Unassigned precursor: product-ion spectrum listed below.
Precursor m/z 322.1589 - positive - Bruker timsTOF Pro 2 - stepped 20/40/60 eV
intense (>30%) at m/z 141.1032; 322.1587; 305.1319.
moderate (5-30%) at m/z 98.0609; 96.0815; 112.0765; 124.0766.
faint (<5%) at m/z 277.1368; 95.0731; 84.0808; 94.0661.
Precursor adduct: [M+H]+
What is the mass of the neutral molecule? 321.1511
Report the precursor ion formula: C16H24N3O2S+
MS2 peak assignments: 305.1319 C16H21N2O2S+; 141.1032 C7H13N2O+; 112.0765 C6H10NO+; 98.0609 C5H8NO+; 96.0815 C6H10N+
What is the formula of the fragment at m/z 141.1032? C7H13N2O+
Losses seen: H3N (ammonia) to 305.1319
Any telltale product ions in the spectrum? 84.0808 = tetrahydropyridinium (piperidine type)
Molecular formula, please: C16H23N3O2S
Number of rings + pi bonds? 7
Which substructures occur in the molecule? amide; tertiary amine; piperidine; pyrrolidine; thiophene
Suggested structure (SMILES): NC(=O)C1CCN(CC(=O)N2CCCC2c2ccsc2)CC1
